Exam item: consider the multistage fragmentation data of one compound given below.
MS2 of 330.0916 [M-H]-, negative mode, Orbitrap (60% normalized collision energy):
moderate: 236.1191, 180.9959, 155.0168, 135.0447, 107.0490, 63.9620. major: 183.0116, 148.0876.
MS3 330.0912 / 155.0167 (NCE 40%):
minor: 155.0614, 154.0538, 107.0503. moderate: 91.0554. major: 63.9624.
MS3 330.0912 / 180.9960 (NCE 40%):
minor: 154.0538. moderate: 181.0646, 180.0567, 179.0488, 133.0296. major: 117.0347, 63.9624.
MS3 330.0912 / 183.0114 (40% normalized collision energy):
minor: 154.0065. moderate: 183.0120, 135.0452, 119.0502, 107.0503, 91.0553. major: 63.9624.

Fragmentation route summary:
C16H16N3O3S-, minus C9H9N3O gives C7H7O2S-
C16H16N3O3S-, minus C8H11N3 gives C8H5O3S-
C16H16N3O3S-, minus C8H9N3 gives C8H7O3S-
{"formula": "C16H17N3O3S", "name": "N-[2-(cyclopropylmethyl)pyrimidin-5-yl]-1,3-dihydro-2-benzofuran-5-sulfonamide", "smiles": "O=S(=O)(Nc1cnc(CC2CC2)nc1)c1ccc2c(c1)COC2"}
